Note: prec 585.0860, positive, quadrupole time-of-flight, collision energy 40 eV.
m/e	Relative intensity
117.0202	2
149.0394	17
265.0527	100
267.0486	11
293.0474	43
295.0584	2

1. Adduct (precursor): [2M+H]+
2. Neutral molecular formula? C9H13ClN4O3S
3. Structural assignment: CC1C(=O)NCCN1S(=O)(=O)c1c(Cl)cnn1C
